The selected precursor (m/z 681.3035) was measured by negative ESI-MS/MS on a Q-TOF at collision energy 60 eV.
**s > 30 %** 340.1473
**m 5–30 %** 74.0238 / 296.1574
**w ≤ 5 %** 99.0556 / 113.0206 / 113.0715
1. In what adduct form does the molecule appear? [2M-H]-
2. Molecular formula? C16H21F2N3O3
3. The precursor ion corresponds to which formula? C32H41F4N6O6-
4. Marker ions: 74.0238 = glycinate
5. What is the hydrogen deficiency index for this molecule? 7
6. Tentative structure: CC(c1ccc(F)cc1F)N1CCN(CC(=O)NCC(=O)O)CC1
